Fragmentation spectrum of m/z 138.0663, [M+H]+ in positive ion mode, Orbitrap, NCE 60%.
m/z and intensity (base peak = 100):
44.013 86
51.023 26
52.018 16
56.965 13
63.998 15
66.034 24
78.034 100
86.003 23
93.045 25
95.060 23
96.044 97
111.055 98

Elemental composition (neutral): C6H7N3O. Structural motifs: amide, aniline nitrogen, pyridine. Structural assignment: NC(=O)c1ccc(N)nc1. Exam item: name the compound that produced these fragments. 6-aminonicotinamide.
